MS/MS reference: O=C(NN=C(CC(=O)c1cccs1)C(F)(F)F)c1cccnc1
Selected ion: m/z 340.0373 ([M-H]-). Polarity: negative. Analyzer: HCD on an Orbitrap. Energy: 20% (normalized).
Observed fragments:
- 82.995/47
- 103.029/167 C6H3N2-
- 107.990/58
- 122.024/474
- 125.006/258 C6H5OS-
- 126.985/95
- 131.990/41
- 146.990/55
- 206.000/43
- 212.042/197
- 217.004/817 C8H4F3N2S-
- 238.022/46
- 300.023/302 C14H7FN3O2S-
- 320.029/57 C14H8F2N3O2S-
- 322.024/149 C14H7F3N3OS-
- 340.035/999 C14H9F3N3O2S-
